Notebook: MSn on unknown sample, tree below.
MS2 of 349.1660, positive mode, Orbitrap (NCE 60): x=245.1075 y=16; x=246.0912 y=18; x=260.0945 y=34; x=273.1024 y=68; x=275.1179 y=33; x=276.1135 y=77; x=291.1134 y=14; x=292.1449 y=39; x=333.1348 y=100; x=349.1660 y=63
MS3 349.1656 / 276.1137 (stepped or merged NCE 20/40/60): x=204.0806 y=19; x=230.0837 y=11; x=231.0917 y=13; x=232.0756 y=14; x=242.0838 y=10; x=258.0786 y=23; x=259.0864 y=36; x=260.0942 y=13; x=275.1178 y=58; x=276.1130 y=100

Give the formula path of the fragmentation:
C20H21N4O2+, minus C3H7NO gives C17H14N3O+
{"adduct": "[M+H]+", "formula": "C20H20N4O2", "smiles": "CCc1c(-c2ccc(C(=O)NC)nc2)cnc(N)c1-c1ccc(O)cc1"}
